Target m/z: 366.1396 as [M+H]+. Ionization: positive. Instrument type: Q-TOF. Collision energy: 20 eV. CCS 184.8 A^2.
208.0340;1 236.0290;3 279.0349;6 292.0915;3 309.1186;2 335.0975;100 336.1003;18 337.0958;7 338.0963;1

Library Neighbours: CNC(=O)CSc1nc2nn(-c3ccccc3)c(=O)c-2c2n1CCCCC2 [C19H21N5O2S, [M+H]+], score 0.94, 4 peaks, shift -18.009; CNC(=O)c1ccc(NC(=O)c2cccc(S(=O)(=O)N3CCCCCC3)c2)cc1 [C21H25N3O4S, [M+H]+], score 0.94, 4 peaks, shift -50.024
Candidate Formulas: C16H20FN5O2S (+0.4 ppm), C14H22F2N3O4P (+2.0 ppm), C13H26F3NO3S2 (+4.7 ppm), C15H25Cl2F4N (+6.3 ppm), C9H25FN5O5PS (+6.9 ppm); 84 CHNOPSFCl formulas within 10 ppm
Formula: C16H20FN5O2S
Fragments: 335.0975 C15H16FN4O2S+, 292.0915 C14H15FN3OS+, 279.0349 C11H8FN4O2S+
Neutral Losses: CH5N (methylamine) to 335.0975
Smiles: CNC(=O)NC(=O)CSc1nnc(-c2ccccc2F)n1CC(C)C
